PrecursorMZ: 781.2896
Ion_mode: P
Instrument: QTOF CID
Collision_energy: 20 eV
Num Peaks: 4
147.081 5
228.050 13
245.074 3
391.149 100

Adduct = [2M+H]+
Formula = C20H23FN2O3S
Smiles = O=S1(=O)CCCN1c1ccc(CNC2CCCOc3ccccc32)cc1F
